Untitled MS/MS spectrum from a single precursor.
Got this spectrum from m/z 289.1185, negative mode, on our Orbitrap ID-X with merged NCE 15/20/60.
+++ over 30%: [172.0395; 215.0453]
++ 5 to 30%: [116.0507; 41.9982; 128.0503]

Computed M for [M-H]-: 289.1185 + 1.0073 = 290.1258
Candidate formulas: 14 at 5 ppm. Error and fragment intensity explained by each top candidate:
C10H19ClN6O2 -0.1 ppm, 87%
C9H19N6O3P +0.5 ppm, 96%
C8H15FN8O3 +2.3 ppm, 100%
C13H20F2N2OS -2.3 ppm, 45%
C15H18N2O4 -3.0 ppm, 100%
Rather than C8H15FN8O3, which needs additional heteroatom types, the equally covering C15H18N2O4 is selected (-3.0 ppm, RDBE 8).
Interpretation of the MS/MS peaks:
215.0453 C11H7N2O3-, loss of C4H10O
172.0395 C10H6NO2-, loss of C5H11NO2
128.0503 C9H6N-, loss of C6H11NO4
116.0507 C8H6N-, loss of C7H11NO4
41.9982 CNO-, loss of C14H17NO3; cyanate
Give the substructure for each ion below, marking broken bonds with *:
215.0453 *C(=O)NC(Cc1ccccc1C#N)C(=O)O
172.0395 *C(Cc1ccccc1C#N)C(=O)O
128.0503 *C(*)Cc1ccccc1C#N
116.0507 *Cc1ccccc1C#N
Solution: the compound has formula C15H18N2O4 and SMILES CC(C)(C)OC(=O)NC(Cc1ccccc1C#N)C(=O)O.
This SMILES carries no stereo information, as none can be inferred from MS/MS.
